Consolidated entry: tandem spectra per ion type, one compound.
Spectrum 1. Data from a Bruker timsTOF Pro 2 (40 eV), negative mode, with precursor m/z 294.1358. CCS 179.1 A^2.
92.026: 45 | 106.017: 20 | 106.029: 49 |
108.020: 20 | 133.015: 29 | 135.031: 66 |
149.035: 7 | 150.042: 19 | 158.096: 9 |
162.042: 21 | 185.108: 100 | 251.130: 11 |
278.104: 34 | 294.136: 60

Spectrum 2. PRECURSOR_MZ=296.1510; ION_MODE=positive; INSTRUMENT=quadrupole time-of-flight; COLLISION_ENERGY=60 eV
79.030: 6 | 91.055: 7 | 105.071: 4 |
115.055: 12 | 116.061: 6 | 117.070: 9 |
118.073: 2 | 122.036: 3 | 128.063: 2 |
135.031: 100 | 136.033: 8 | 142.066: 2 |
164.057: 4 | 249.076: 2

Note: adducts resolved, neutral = 295.1431 from 294.1358 as [M-H]-; 295.1437 from 296.1510 as [M+H]+.
1. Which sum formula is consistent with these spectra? C16H17N5O
2. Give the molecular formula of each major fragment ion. from the [M+H]+ precursor, 164.057 C6H6N5O+; 135.031 C5H3N4O+; 117.070 C9H9+; 115.055 C9H7+; 91.055 C7H7+
3. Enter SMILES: c1cc2c(cc1CC)CN(c1nc(=O)c3cn[nH]c3[nH]1)CC2
